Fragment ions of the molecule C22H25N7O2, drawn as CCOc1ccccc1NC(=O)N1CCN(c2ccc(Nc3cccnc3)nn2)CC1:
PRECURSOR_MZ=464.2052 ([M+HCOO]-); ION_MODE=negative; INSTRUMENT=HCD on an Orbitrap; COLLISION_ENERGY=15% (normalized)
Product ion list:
- 5 to 30%: 44.998
- over 30%: 255.135 / 418.199 [C22H24N7O2-]
